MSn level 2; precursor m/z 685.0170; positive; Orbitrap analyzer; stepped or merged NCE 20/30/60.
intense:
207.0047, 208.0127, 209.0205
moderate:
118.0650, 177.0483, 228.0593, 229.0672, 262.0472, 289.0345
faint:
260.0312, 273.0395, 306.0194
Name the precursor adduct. [M]+. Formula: C22H22N8O8PS4+. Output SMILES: CCON=C(C(=O)NC1C(=O)N2C(C(=O)O)=C(Sc3nc(-c4cc[n+](C)cc4)cs3)CSC12)c1nsc(NP(=O)(O)O)n1. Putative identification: ceftaroline.
